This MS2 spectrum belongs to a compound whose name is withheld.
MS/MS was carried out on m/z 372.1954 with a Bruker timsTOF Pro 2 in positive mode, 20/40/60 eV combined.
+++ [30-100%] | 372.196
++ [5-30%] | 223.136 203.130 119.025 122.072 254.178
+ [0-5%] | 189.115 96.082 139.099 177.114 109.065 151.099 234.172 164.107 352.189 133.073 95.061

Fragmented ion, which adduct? [M+H]+
Ion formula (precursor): C18H23FN7O+
Propose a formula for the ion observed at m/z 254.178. C12H21FN5+
For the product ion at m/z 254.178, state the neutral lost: C6H2N2O
Molecular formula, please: C18H22FN7O
Substructures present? amide, aniline nitrogen, nitrile, pyrrolidine, pyrimidine
Annotation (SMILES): CN(CC1CC(F)CN1c1ccnc(N(C)C)n1)C(=O)c1c[nH]c(C#N)c1
